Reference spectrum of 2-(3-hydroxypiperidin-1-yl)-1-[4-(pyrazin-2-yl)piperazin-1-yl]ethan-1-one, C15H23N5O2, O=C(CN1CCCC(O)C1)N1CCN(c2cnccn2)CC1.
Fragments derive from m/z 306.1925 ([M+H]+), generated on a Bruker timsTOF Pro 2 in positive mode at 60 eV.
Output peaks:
strong (>30%): 114.0916 [C6H12NO+] 96.0806 [C6H10N+]
medium (5-30%): 84.0807 [C5H10N+] 86.0607 [C4H8NO+]
weak (<5%): 68.0507 [C4H6N+] 80.0496 [C5H6N+]
CCS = 177.2
